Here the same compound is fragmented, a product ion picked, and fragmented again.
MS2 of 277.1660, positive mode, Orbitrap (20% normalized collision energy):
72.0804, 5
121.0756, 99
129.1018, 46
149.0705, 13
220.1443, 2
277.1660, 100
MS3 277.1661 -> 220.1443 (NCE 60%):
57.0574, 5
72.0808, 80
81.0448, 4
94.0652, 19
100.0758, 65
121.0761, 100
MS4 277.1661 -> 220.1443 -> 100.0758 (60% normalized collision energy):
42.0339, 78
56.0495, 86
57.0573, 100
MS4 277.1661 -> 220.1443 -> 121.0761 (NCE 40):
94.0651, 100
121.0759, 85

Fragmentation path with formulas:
C14H21N4O2+ -(C2H3NO)-> C12H18N3O+ -(C7H8N2)-> C5H10NO+
C14H21N4O2+ -(C2H3NO)-> C12H18N3O+ -(C5H9NO)-> C7H9N2+
- Determine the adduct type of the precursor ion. [M+H]+
- From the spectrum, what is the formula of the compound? C14H20N4O2
- Candidate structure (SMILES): CC1CN(C(=O)C2CCCc3[nH]ncc32)CC(=O)N1C
